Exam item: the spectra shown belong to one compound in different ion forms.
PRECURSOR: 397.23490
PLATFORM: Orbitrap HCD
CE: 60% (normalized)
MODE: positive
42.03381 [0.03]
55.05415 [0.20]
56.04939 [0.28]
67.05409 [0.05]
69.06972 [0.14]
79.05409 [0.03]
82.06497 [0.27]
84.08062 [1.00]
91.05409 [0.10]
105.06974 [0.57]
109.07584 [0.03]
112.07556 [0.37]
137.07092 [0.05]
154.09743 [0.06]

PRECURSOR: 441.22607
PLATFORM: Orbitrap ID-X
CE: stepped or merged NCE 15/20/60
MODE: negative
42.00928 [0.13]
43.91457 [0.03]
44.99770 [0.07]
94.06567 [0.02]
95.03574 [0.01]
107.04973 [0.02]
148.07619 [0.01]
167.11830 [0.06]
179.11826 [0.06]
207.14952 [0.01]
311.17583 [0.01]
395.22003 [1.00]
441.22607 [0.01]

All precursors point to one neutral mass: 396.2276 from 397.23490 as [M+H]+; 396.2279 from 441.22607 as [M+HCOO]-.
formula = C21H28N6O2
fragments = from the [M+H]+ precursor, 112.07556 C6H10NO+; 105.06974 C8H9+; 84.08062 C5H10N+; 82.06497 C5H8N+; 56.04939 C3H6N+
name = N-[1-(3-phenylpropanoyl)piperidin-4-yl]-5H,6H,7H,8H,9H-[1,2,3,4]tetrazolo[1,5-a]azepine-7-carboxamide
smiles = O=C(NC1CCN(C(=O)CCc2ccccc2)CC1)C1CCc2nnnn2CC1
